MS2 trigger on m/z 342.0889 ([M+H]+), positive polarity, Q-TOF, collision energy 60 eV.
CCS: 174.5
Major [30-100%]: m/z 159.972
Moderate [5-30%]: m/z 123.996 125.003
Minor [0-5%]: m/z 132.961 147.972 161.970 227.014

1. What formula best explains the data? C14H17Cl2N5O
2. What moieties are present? methoxy, tertiary amine, pyridine, pyrrolidine, aryl chloride
3. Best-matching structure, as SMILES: COC1CC(c2nncn2C)N(Cc2ncc(Cl)cc2Cl)C1
